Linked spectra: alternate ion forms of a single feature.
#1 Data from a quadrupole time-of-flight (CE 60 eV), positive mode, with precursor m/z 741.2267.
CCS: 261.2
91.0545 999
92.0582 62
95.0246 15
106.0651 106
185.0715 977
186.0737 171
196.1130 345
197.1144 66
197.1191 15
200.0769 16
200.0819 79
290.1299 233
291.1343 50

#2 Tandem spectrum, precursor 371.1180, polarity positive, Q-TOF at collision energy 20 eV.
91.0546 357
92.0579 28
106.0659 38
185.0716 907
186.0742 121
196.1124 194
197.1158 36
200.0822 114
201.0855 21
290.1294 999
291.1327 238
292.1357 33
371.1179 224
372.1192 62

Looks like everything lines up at 370.1097 from 741.2267 as [2M+H]+, 370.1107 from 371.1180 as [M+H]+ neutral.
What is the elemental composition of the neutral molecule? C18H18N4O3S. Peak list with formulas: from the [M+H]+ precursor, 290.1294 C18H16N3O+; 200.0822 C11H10N3O+; 185.0716 C11H9N2O+; 106.0659 C7H8N+; 91.0546 C7H7+. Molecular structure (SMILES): NS(=O)(=O)Cc1ccc(NC(=O)c2cnn(Cc3ccccc3)c2)cc1.
